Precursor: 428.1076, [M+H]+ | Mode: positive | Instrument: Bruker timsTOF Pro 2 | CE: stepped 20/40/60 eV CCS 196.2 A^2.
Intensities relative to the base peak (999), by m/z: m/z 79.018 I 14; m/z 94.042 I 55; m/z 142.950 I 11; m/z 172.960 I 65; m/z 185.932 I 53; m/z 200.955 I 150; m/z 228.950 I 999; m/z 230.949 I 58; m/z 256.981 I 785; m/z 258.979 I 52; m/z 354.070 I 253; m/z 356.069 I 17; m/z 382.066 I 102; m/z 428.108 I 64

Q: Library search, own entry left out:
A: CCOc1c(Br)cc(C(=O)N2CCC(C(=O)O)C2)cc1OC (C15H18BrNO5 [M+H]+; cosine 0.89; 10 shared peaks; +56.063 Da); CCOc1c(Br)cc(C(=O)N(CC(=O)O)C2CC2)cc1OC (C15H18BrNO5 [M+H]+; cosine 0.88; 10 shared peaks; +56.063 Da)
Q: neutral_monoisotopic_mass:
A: 427.0994
Q: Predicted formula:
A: C19H26BrNO5
Q: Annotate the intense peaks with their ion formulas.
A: 382.066 C17H21BrNO4+; 354.070 C16H21BrNO3+; 256.981 C10H10BrO3+; 228.950 C8H6BrO3+; 200.955 C7H6BrO2+
Q: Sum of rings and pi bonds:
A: 7
Q: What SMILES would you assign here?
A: CCOC(=O)C1(NC(=O)c2cc(Br)c(OCC)c(OC)c2)CCCCC1
